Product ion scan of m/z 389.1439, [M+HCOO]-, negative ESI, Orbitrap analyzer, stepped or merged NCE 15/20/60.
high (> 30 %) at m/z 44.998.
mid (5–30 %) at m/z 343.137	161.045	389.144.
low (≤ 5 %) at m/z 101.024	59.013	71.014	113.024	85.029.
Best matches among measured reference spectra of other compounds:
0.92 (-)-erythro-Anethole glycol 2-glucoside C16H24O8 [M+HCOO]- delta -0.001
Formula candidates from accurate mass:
C10H25N4O7P (-1.1 ppm), C11H25ClN4O6 (-1.6 ppm), C11H29N4O2PS2 (-3.7 ppm), C16H24O8 (-4.1 ppm), C12H29ClN4OS2 (-4.2 ppm); 32 CHNOPSFCl formulas within 5 ppm
Neutral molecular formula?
C16H24O8
Chemical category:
Organic oxygen compounds > Organooxygen compounds > Carbohydrates and carbohydrate conjugates
functional_groups:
alcohol, methoxy, glycoside, benzene ring
Q: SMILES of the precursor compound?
COc1ccc(C(OC2OC(CO)C(O)C(O)C2O)C(C)O)cc1
